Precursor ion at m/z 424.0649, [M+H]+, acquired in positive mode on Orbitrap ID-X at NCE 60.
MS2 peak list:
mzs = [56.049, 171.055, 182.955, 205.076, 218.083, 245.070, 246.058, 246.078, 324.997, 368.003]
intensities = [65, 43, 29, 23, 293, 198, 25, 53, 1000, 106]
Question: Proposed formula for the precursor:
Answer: C21H19BrN3O2+
Question: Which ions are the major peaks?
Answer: 368.003 C17H11BrN3O2+
Question: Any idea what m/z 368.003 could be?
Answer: C17H11BrN3O2+
Question: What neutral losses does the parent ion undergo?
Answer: C4H8 (butene) to 368.003
Question: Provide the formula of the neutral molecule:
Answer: C21H18BrN3O2
Question: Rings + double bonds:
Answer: 14
Question: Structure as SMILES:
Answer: CCCCn1c(=O)nc2n(-c3cccc(Br)c3)c3ccccc3cc-2c1=O
